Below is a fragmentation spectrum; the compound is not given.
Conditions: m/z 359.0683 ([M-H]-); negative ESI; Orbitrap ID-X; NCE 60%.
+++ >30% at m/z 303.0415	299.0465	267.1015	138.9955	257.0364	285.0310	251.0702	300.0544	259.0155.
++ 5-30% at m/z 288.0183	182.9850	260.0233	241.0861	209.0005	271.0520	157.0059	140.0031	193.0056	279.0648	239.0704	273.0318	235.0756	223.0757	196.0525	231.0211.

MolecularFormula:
C19H17ClO5
Notes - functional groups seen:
lactone; phenol; benzene ring; aryl chloride
Compound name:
2-Chlorounguinol
Elucidated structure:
CC=C(C)c1cc(O)c(C)c2c1Oc1cc(O)c(Cl)c(C)c1C(=O)O2
Usual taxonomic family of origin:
Trichocomaceae
